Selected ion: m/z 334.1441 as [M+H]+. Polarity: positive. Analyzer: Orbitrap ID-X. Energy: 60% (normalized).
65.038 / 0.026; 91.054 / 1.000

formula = C21H19NO3
fragments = 91.054 C7H7+
smiles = c1cccc(CN2C3CC(c4cccc5c4OCO5)C2C=CC3=O)c1
